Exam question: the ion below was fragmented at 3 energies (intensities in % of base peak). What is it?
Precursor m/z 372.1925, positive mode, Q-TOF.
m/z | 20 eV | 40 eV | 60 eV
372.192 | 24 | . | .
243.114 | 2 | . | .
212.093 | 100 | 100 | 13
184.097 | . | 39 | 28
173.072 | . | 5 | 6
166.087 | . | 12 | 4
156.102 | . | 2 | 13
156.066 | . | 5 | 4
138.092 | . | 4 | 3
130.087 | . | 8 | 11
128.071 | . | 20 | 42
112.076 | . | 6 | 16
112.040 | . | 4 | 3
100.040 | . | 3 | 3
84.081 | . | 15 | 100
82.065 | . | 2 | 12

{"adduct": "[M+H]+", "fragments": "184.097 C9H14NO3+, 166.087 C9H12NO2+, 156.102 C8H14NO2+, 130.087 C6H12NO2+, 128.071 C6H10NO2+, 112.076 C6H10NO+, 84.081 C5H10N+, 82.065 C5H8N+", "formula": "C20H25N3O4", "smiles": "CC(C)c1ccc(-c2noc(CCC(=O)N3CCC(C)(C(=O)O)C3)n2)cc1"}
